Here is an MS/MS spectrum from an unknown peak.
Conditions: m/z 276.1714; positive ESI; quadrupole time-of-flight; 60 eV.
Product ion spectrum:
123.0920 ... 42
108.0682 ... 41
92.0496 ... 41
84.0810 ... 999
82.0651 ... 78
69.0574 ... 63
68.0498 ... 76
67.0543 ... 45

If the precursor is [M+H]+, then M = 276.1714 - 1.0073 = 275.1641 Da.
Of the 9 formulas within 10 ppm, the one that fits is C15H21N3O2 (+2.7 ppm, RDBE 7).
Explained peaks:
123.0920 C7H11N2+, loss of C8H11NO2
92.0496 C6H6N+, loss of C9H16N2O2
84.0810 C5H10N+, loss of C10H12N2O2
82.0651 C5H8N+, loss of C10H14N2O2
69.0574 C4H7N+, loss of C11H15N2O2
68.0498 C4H6N+, loss of C11H16N2O2
67.0543 C5H7+, loss of C10H15N3O2
All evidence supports C15H21N3O2 with the connectivity CC(=O)N1CCC(C)(C(=O)N(C)c2ccc(C)cn2)C1.
